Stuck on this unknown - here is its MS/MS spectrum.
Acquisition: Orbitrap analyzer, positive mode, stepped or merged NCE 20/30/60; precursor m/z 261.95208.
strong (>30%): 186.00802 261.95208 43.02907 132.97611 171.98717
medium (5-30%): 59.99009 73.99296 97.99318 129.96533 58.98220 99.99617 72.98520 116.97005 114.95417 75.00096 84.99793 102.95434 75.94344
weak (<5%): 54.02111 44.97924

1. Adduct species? [M+H]+
2. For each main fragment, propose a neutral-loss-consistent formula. 132.97611 C2H3N3S2+; 129.96533 C3H2N2S2+; 116.97005 C3H3NS2+; 99.99617 C2H2N3S+; 97.99318 C3H2N2S+
3. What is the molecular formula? C5H3N5O2S3
4. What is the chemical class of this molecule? Organosulfur compounds > Thioethers > Aryl thioethers
5. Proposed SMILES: Nc1nnc(Sc2ncc([N+](=O)[O-])s2)s1
